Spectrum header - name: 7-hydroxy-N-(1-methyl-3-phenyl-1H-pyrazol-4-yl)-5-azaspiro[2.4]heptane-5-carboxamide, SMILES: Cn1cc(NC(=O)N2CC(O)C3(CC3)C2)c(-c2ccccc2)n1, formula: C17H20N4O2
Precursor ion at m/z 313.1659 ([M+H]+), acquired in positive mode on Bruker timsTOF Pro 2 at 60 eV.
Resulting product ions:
strong (>30%): 104.0501 [C7H6N+] 132.0454 141.0460 [C9H5N2+] 145.0772 [C9H9N2+] 155.0616 [C10H7N2+] 167.0488 182.0724 [C11H8N3+]
medium (5-30%): 77.0392 [C6H5+] 128.0518 [C9H6N+] 131.0613 185.0597 200.0834 [C11H10N3O+]
CCS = 182.0
